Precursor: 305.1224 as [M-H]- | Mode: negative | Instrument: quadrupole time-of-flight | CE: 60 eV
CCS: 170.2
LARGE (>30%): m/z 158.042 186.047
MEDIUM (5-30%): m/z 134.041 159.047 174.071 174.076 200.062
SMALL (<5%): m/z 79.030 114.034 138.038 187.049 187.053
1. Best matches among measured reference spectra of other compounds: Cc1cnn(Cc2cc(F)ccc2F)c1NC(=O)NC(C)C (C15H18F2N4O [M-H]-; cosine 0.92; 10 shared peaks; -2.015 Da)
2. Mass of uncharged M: 306.1292
3. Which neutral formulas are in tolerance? C7H18ClF3N8 (+0.6 ppm), C15H16F2N4O (+1.5 ppm), C7H20F2N6O3S (+3.6 ppm), C11H23N4O2PS (+5.7 ppm), C9H18F4N4O3 (-6.0 ppm); 34 CHNOPSFCl formulas within 10 ppm
4. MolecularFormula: C15H16F2N4O
5. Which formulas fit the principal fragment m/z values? 200.062 C11H7FN3-; 186.047 C10H5FN3-; 174.071 C11H9FN-; 79.030 C4H3N2-
6. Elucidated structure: Cc1cnn(Cc2cc(F)ccc2F)c1NC(=O)NC1CC1
7. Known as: 3-cyclopropyl-1-{1-[(2,5-difluorophenyl)methyl]-4-methyl-1H-pyrazol-5-yl}urea
